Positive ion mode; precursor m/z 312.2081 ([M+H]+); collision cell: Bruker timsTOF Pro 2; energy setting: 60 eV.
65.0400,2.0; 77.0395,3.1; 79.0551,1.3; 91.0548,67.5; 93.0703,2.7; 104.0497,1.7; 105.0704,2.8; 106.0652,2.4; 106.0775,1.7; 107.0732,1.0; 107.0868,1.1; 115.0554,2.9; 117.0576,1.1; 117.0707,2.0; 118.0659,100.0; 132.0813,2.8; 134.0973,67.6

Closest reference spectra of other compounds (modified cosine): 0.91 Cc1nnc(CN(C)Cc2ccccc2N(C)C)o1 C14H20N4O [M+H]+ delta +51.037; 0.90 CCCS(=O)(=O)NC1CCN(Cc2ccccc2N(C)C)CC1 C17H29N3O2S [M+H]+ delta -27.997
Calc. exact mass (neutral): 311.1998
Provide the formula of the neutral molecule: C19H25N3O
For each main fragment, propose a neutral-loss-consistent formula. 134.0973 C9H12N+, 118.0659 C8H8N+, 91.0548 C7H7+, 77.0395 C6H5+
What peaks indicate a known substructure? 91.0548 = benzyl/tropylium; 77.0395 = phenyl
Functional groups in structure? amide; tertiary amine; aniline nitrogen; benzene ring
Resolved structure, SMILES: CNC(=O)c1ccc(CN(C)Cc2ccccc2N(C)C)cc1
